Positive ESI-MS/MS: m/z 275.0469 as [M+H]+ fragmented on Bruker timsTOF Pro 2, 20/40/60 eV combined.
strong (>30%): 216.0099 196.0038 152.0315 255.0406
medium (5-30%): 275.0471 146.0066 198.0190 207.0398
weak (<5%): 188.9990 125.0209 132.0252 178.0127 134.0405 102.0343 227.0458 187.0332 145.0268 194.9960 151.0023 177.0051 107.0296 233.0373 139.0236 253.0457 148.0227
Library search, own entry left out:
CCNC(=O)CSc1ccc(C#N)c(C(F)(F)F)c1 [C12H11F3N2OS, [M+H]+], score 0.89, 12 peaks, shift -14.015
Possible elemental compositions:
C7H15ClN2O5S (+2.2 ppm), C11H9F3N2OS (+3.1 ppm), C7H16FN2O2PS2 (+7.8 ppm), C8H10N4O5S (+8.9 ppm); 50 CHNOPSFCl formulas within 10 ppm
Assigned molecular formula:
C11H9F3N2OS
Product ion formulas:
255.0406 C11H9F2N2OS+, 216.0099 C9H5F3NS+, 188.9990 C8H4F3S+, 178.0127 C9H5FNS+, 134.0405 C8H5FN+
2D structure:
CNC(=O)CSc1ccc(C#N)c(C(F)(F)F)c1
